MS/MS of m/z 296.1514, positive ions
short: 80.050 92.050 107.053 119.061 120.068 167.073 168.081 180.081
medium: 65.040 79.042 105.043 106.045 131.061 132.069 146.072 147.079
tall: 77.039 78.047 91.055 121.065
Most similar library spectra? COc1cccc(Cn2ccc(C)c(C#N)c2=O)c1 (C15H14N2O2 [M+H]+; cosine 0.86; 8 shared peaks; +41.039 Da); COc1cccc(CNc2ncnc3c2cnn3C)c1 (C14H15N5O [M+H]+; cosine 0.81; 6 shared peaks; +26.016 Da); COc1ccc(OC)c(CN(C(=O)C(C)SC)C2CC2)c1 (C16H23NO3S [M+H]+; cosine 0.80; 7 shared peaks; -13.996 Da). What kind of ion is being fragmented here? [M+H]+. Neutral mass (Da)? 295.1433. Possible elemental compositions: C16H17N5O (+2.8 ppm), C15H22ClN3O (-3.4 ppm), C11H17F4N5 (+7.2 ppm); 20 CHNOPSFCl formulas within 10 ppm. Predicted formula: C16H17N5O. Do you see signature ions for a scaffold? 91.055 = benzyl/tropylium, 77.039 = phenyl. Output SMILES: COc1cccc(CNc2cccc(-n3nnnc3C)c2)c1. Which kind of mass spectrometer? Bruker timsTOF Pro 2. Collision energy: 60 eV. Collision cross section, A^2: 172.0.
